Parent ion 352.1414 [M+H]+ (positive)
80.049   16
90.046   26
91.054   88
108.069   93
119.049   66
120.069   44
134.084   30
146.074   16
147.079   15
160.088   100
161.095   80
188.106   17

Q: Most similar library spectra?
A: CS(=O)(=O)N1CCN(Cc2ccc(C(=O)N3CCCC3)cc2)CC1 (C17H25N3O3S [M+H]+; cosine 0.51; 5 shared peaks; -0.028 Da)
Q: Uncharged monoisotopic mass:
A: 351.1331
Q: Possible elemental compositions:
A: C12H23Cl2N7O (0.0 ppm), C18H17N5O3 (+2.8 ppm), C13H25F4NOS2 (+7.8 ppm); 64 CHNOPSFCl formulas within 10 ppm
Q: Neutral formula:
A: C18H17N5O3
Q: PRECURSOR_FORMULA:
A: C18H18N5O3+
Q: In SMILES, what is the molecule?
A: C(=O)(Nc1ccc(-n2nc(C)cc2C)nc1)c1ccc(C)c([N+](=O)[O-])c1
Q: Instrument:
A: Bruker timsTOF Pro 2
Q: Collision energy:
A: 60 eV
Q: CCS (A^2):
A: 193.2
